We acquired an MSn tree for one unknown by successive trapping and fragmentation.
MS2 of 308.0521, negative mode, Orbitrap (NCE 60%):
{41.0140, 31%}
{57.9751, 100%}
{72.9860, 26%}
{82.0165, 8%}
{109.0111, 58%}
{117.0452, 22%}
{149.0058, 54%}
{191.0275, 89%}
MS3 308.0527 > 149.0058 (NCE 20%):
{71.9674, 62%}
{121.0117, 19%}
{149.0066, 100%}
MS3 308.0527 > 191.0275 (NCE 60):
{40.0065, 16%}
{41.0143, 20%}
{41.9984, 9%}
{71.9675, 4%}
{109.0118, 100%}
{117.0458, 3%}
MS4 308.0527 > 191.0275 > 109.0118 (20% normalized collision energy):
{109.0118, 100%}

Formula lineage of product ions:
C13H14N3O2S2- -(C5H9N3OS)-> C8H5OS-
adduct	[M-H]-
formula	C13H15N3O2S2
smiles	CCOCc1nnc(NC(=O)CSc2ccccc2)s1
